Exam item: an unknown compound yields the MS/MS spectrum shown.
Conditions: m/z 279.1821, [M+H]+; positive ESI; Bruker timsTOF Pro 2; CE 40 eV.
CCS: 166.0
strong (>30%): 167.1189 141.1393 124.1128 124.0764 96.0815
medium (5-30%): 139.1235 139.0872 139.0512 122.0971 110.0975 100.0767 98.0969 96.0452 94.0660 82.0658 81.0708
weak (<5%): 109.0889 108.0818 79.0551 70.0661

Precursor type [M+H]+; M(neutral) = 279.1821 - 1.0073 = 278.1748 Da.
Tolerance 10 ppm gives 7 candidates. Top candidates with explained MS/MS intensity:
C14H22N4O2 +2.0 ppm, 100%
C11H23FN4O3 -2.1 ppm, 57%
C12H27N2O3P -4.0 ppm, 57%
C9H23ClN8 +5.0 ppm, 56%
Note: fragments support C14H22N4O2 best. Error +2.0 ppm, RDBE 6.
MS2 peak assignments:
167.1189 C9H15N2O+, loss of C5H8N2O
141.1393 C8H17N2+, loss of C6H6N2O2
124.1128 C8H14N+, loss of C6H9N3O2
124.0764 C7H10NO+, loss of C7H13N3O
110.0975 C7H12N+, loss of C7H11N3O2
96.0815 C6H10N+, loss of C8H13N3O2
82.0658 C5H8N+, loss of C9H15N3O2
Substructures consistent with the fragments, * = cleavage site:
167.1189 *C(=O)N1CCC2CCN(C)CC21
141.1393 *N1CCC2CCN(C)CC21
124.1128 *CCC1CCN(C)CC1*
110.0975 *CC1CCN(C)CC1*
It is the C14H22N4O2 compound drawn as Cc1cc(CNC(=O)N2CCC3CCN(C)CC32)on1.
